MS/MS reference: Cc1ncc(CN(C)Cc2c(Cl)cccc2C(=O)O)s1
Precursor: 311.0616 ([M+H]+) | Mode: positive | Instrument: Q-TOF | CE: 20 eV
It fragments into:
112.022   100 | 130.033   4 | 169.006   2 | 180.022   3 | 182.038   7 | 198.032   7 | 200.048   65 | 311.062   46
